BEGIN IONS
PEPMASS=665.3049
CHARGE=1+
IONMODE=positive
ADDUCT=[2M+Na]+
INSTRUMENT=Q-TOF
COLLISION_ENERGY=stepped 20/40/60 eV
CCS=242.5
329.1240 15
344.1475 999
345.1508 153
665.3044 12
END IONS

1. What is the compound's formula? C17H23NO5
2. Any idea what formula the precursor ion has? C34H46N2NaO10+
